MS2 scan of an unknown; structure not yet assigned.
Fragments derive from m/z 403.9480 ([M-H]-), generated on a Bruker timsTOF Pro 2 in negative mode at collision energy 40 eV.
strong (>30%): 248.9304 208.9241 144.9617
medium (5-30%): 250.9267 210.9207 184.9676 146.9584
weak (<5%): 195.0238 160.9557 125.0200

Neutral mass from [M-H]-: 403.9480 + 1.0073 = 404.9553 Da.
We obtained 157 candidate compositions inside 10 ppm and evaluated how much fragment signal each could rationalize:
C14H7Cl2F2N3O3S -0.1 ppm, 100%
C10H10F2NO8PS2 -0.2 ppm, 100%
C11H10ClF2NO7S2 -0.6 ppm, 100%
Fragment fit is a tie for C14H7Cl2F2N3O3S and C10H10F2NO8PS2. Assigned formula C14H7Cl2F2N3O3S (-0.1 ppm, RDBE 11).
Given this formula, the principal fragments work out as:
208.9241 C6H3Cl2O2S-, loss of C8H3F2N3O
144.9617 C6H3Cl2-, loss of C8H3F2N3O3S
Substructure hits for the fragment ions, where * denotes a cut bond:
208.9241 *S(=O)(=O)c1cc(Cl)cc(Cl)c1
144.9617 *c1cc(Cl)cc(Cl)c1
What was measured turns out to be O=S(=O)(Nc1nnc(-c2ccc(F)c(F)c2)o1)c1cc(Cl)cc(Cl)c1, i.e. C14H7Cl2F2N3O3S.
